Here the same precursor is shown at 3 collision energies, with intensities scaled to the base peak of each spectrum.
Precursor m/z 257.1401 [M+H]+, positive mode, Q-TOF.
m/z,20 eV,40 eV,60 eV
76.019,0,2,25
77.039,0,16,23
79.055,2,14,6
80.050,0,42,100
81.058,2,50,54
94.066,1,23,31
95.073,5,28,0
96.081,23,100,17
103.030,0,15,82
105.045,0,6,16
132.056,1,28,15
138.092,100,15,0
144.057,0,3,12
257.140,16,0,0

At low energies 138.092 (C8H12NO+) dominates the spectrum; 80.050 (C5H6N+) does so at high energies.
FRAGMENTS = 144.057 C8H6N3+; 138.092 C8H12NO+; 132.056 C7H6N3+; 105.045 C6H5N2+; 103.030 C6H3N2+; 96.081 C6H10N+; 95.073 C6H9N+; 94.066 C6H8N+
FORMULA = C14H16N4O
SMILES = Cc1noc(C)c1C(C)CNc1cc(C#N)ccn1
NAME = 2-{[2-(3,5-dimethyl-1,2-oxazol-4-yl)propyl]amino}pyridine-4-carbonitrile
